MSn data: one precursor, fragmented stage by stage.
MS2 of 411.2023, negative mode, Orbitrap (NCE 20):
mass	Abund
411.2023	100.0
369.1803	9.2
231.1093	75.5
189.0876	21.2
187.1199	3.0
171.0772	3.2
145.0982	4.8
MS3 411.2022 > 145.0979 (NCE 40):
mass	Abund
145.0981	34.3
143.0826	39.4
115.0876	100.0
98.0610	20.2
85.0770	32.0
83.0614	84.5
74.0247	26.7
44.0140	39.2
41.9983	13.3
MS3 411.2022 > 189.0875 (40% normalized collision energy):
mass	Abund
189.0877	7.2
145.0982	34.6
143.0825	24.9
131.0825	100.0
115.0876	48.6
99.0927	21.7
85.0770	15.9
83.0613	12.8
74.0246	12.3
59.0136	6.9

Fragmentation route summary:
C22H27N4O4- -(C16H14N2O2)-> C6H13N2O2-
1. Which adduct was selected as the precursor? [M-H]-
2. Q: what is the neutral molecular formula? C22H28N4O4
3. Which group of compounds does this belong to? Diphenylmethanes
4. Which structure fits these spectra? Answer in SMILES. NC(N)=NCCCC(NC(=O)COCC(c1ccccc1)c1ccccc1)C(=O)O
